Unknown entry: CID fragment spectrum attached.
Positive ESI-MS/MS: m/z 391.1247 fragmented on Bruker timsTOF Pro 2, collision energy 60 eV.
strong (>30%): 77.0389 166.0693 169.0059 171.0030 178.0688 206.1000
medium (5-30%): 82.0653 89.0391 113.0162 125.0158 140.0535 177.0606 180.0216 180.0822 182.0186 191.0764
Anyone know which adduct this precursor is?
[M+H]+
Molecule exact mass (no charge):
390.1169
What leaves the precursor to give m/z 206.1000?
C8H8ClNO2
Composition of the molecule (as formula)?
C20H23ClN2O2S
Which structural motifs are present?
carboxylic acid; tertiary amine; benzene ring; piperidine; thiazole; aryl chloride
Annotation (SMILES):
c1ccc(Cl)c(CN2CCC(c3nc4c(s3)CCCC4)CC2)c1C(=O)O
